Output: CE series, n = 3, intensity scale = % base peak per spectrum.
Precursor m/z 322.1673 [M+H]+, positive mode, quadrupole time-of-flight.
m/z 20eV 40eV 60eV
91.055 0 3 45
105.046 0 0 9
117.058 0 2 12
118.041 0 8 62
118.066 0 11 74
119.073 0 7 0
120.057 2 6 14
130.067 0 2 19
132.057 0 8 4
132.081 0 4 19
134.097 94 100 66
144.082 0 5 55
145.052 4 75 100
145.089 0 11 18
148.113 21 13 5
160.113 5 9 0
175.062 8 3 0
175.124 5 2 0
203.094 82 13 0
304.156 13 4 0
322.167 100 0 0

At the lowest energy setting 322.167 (C18H20N5O+) is the base peak; at the highest, 145.052 (C7H5N4+) is.
Q: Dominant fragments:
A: 304.156 C18H18N5+; 203.094 C10H11N4O+; 148.113 C10H14N+; 145.089 C10H11N+; 145.052 C7H5N4+; 144.082 C10H10N+; 134.097 C9H12N+; 132.081 C9H10N+
Q: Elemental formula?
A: C18H19N5O
Q: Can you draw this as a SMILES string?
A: CC1CN(C)c2ccccc2CN1C(=O)c1nccn2ccnc12
Q: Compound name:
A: 4-{imidazo[1,2-a]pyrazine-8-carbonyl}-1,3-dimethyl-2,3,4,5-tetrahydro-1H-1,4-benzodiazepine
